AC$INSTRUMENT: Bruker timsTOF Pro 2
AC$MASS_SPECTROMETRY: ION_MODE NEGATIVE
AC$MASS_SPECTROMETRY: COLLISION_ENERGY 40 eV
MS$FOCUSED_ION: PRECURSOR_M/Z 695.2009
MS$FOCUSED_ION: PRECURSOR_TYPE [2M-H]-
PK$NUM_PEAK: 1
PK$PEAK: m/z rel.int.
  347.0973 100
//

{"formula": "C16H14F2N4O3", "rdbe": "11", "groups": "amide, methoxy, benzene ring", "smiles": "COc1cc(CNC(=O)c2ccc3[nH]nnc3c2)ccc1OC(F)F", "name": "N-{[4-(difluoromethoxy)-3-methoxyphenyl]methyl}-1H-1,2,3-benzotriazole-5-carboxamide"}
